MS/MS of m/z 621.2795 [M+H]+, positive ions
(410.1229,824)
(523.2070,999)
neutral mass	620.2723
formula	C33H35F3N6O3
fragments	523.2070 C27H26F3N6O2+; 410.1229 C21H15F3N5O+
name	IRAK inhibitor 4
smiles	CC(C)CCNC(=O)c1ccc2c(c1)nc(Nc1n[nH]c3ccc(-c4ccccc4OC(F)(F)F)cc13)n2C1CCC(O)CC1
instrument	Orbitrap ID-X
collision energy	45% (normalized)
